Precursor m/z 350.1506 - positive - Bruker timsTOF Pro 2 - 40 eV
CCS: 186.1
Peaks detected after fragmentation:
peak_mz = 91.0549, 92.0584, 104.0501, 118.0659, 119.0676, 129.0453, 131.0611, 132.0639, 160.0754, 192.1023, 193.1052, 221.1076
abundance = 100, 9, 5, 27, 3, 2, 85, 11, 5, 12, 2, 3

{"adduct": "[M+H]+", "neutral_mass": "349.1426", "formula": "C20H19N3O3", "fragments": "192.1023 C11H14NO2+; 160.0754 C10H10NO+; 131.0611 C8H7N2+; 118.0659 C8H8N+; 104.0501 C7H6N+; 91.0549 C7H7+", "diagnostic_ions": "91.0549 = benzyl/tropylium", "smiles": "COC(=O)CCN(Cc1ccccc1)C(=O)c1cnc2ccccc2n1", "name": "methyl 3-[N-benzyl-1-(quinoxalin-2-yl)formamido]propanoate"}
